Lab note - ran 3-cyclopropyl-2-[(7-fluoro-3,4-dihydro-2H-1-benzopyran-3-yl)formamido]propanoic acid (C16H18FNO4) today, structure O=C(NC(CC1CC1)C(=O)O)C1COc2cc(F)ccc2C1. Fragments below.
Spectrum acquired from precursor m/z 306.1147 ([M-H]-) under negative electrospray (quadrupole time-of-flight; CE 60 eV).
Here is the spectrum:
large: 124.033	151.057
medium: 81.023	81.035	103.055	111.025	125.040	128.071	135.025	149.041	176.052
small: 130.043	131.051	133.045	136.076	137.040	159.046
Ion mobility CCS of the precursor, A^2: 176.9
